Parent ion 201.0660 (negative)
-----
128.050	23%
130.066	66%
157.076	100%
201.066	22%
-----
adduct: [M-H]-
formula: C11H10N2O2
fragments: 157.076 C10H9N2-; 128.050 C9H6N-
neutral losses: CO2 (carbon dioxide) to 157.076
groups: carboxylic acid, benzene ring, pyrazole
smiles: O=C(O)Cc1cnn(-c2ccccc2)c1
name: (1-phenyl-1H-pyrazol-4-yl)acetic acid
instrument: Orbitrap ID-X
collision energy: NCE 15%
